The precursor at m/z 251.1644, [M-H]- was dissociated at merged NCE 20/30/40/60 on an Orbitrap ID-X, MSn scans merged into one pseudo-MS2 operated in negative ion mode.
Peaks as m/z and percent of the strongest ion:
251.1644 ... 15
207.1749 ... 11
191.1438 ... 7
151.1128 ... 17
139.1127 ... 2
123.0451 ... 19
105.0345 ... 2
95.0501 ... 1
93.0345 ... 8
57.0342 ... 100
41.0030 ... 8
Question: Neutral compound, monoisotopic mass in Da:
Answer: 252.1725
Question: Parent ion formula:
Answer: C15H23O3-
Question: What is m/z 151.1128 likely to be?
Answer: C10H15O-
Question: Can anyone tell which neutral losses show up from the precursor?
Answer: CO2 (carbon dioxide) to 207.1749
Question: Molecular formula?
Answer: C15H24O3
Question: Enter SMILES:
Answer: CC(=O)CCC(=C)C=CC(CCC(=O)O)C(C)C
